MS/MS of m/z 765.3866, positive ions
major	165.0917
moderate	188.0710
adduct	[2M+H]+
formula	C22H26N2O4
fragments	188.0710 C11H10NO2+, 165.0917 C10H13O2+
smiles	COc1cc(C)c(CN(C)C(=O)c2ccc3c(c2)CCCC(=O)N3)cc1OC
instrument	Bruker timsTOF Pro 2
collision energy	60 eV
ccs	273.3
